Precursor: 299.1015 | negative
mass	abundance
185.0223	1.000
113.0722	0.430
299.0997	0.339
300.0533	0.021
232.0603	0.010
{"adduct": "[M-H]-", "formula": "C14H15F3N2O2", "fragments": "185.0223 C9H4F3O-, 113.0722 C5H9N2O-", "smiles": "NC(=O)C1CCN(C(=O)Cc2cccc(C(F)(F)F)c2)C1", "instrument": "Bruker timsTOF Pro 2", "collision_energy": "20 eV", "ccs": "166.5"}
